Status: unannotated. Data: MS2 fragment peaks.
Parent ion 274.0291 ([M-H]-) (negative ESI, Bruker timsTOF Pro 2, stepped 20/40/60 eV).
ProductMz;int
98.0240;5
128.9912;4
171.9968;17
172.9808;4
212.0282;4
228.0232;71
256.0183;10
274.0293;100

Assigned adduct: [M-H]-. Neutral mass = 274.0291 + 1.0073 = 275.0364 Da.
Elemental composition C11H11ClFNO4 (+1.1 ppm, RDBE 6), picked from 41 formulas within 10 ppm.
Subformula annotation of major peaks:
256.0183 C11H8ClFNO3-, loss of water (H2O)
228.0232 C10H8ClFNO2-, loss of formic acid (or H2O + CO) (CH2O2)
212.0282 C10H8ClFNO-, loss of CH2O3
171.9968 C7H4ClFNO-, loss of C4H6O3
128.9912 C6H3ClF-, loss of C5H7NO4
98.0240 C4H4NO2-, loss of C7H6ClFO2
For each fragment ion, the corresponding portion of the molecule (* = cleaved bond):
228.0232 *C(C)(O)CNC(=O)c1ccc(F)c(Cl)c1
212.0282 *C(*)(C)CNC(=O)c1ccc(F)c(Cl)c1
171.9968 *NC(=O)c1ccc(F)c(Cl)c1
128.9912 *c1ccc(F)c(Cl)c1
All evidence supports C11H11ClFNO4 with the connectivity CC(O)(CNC(=O)c1ccc(F)c(Cl)c1)C(=O)O.
